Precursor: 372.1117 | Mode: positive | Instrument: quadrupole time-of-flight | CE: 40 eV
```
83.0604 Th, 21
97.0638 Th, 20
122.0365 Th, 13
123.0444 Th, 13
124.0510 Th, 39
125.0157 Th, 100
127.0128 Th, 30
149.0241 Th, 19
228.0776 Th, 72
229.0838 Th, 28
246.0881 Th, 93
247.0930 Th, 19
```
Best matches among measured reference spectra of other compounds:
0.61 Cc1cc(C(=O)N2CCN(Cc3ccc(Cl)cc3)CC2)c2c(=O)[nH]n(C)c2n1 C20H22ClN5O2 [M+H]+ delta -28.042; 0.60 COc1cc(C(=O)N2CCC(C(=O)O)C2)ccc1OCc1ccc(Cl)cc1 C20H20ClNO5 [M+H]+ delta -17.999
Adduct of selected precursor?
[M+H]+
Neutral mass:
371.1037
Q: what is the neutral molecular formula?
C19H18ClN3O3
Exercise: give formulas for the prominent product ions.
246.0881 C12H12N3O3+; 228.0776 C12H10N3O2+; 125.0157 C7H6Cl+; 124.0510 C5H6N3O+; 83.0604 C4H7N2+
What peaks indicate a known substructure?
125.0157 = chlorobenzyl
Key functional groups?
amide; methoxy; benzene ring; pyrazole; aryl chloride
Inferred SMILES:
COc1cc(C(=O)Nc2ccn(C)n2)ccc1OCc1ccccc1Cl
